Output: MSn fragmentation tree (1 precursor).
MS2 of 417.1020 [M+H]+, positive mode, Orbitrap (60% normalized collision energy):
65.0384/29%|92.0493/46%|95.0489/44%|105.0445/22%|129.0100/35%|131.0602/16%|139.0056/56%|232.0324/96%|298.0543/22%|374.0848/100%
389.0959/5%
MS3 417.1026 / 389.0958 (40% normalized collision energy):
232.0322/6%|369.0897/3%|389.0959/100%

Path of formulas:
C22H15ClFN6+, minus N2 gives C22H15ClFN4+
Formula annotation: C22H14ClFN6
2D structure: Fc1ccccc1-c1c(-c2nnnn2-c2ccccc2)cnn1-c1cccc(Cl)c1
